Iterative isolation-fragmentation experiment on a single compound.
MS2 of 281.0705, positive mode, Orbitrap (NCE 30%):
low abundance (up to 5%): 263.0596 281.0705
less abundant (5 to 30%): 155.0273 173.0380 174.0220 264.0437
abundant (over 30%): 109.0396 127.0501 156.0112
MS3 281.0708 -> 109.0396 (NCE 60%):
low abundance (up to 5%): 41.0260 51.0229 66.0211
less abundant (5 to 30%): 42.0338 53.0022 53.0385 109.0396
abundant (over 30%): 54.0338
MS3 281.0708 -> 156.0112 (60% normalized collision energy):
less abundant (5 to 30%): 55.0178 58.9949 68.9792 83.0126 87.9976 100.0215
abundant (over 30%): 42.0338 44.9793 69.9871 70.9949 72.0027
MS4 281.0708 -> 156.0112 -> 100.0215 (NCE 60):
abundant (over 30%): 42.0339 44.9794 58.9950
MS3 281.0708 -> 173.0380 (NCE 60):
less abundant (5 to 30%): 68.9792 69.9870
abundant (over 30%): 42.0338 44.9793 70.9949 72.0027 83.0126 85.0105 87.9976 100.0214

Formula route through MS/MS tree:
C11H13N4O3S+ -(C6H8N2O2S)-> C5H5N2O+
C11H13N4O3S+ -(C5H7N3O)-> C6H6NO2S+ -(C2O2)-> C4H6NS+
C11H13N4O3S+ -(C5H4N2O)-> C6H9N2O2S+
Q: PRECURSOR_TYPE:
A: [M+H]+
Q: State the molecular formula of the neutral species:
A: C11H12N4O3S
Q: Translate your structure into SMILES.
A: Cc1cc(C(=O)NCc2nc(C)c(C(=O)O)s2)n[nH]1
Q: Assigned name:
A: 4-methyl-2-{[(5-methyl-1H-pyrazol-3-yl)formamido]methyl}-1,3-thiazole-5-carboxylic acid
